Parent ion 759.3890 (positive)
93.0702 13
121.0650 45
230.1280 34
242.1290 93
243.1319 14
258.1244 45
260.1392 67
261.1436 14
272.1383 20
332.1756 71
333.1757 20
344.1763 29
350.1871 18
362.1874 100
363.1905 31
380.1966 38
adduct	[2M+H]+
neutral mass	379.1896
formula	C22H25N3O3
groups	alcohol, benzene ring
smiles	CCn1c(C2OCCC2c2ccccc2)nn(Cc2ccc(CO)cc2)c1=O
instrument	Bruker timsTOF Pro 2
collision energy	60 eV
ccs	269.6
